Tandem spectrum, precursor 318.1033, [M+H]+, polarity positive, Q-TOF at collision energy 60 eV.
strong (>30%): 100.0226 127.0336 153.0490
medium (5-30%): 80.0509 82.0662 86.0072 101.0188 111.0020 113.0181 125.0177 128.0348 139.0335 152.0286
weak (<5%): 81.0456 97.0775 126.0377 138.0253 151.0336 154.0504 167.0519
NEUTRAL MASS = 317.0946
PRECURSOR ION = C14H16N5O2S+
FRAGMENTS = 153.0490 C7H9N2S+; 127.0336 C5H7N2S+; 111.0020 C4H3N2S+; 101.0188 C3H5N2S+; 82.0662 C5H8N+
FORMULA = C14H15N5O2S
RDBE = 10
GROUPS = tertiary amine, aniline nitrogen, piperazine, furan, thiazole
SMILES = c1csc(N2CCN(Cc3nc(-c4ccoc4)no3)CC2)n1
